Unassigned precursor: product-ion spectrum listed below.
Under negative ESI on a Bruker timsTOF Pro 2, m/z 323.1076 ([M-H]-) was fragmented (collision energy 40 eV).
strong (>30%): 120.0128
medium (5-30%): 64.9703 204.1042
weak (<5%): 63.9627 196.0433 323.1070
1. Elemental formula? C15H20N2O4S
2. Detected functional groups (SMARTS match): amide, sulfonamide, benzene ring
3. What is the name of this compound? N-(oxan-3-yl)-3-[(prop-2-en-1-yl)sulfamoyl]benzamide
4. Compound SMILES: C=CCNS(=O)(=O)c1cccc(C(=O)NC2CCCOC2)c1
